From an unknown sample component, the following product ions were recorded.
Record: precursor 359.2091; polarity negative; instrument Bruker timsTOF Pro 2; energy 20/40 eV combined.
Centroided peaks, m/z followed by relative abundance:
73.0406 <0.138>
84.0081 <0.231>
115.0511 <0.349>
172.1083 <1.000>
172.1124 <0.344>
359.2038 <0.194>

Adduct [M-H]- -> M = 359.2091 + 1.0073 = 360.2164 Da
28 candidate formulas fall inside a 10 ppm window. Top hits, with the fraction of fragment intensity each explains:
C19H28N4O3 +0.7 ppm, 100%
C12H28N10OS -1.2 ppm, 100%
C13H29N8O2P +3.5 ppm, 100%
C12H25FN10O2 +4.9 ppm, 100%
C15H24N10O +8.1 ppm, 100%
The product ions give C19H28N4O3 and C15H24N10O the same support; formula: C19H28N4O3 (+0.7 ppm, RDBE 8).
Key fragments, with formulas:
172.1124 C12H14N-, loss of C7H13N3O3
172.1083 C7H14N3O2-, loss of C12H13NO
115.0511 C4H7N2O2-, loss of C15H20N2O
84.0081 C3H2NO2-, loss of C16H25N3O
73.0406 C2H5N2O-, loss of C17H22N2O2
Match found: C19H28N4O3 / CNC(=O)NCC1CN(C(=O)NCC2(c3ccccc3)CCC2)CCO1
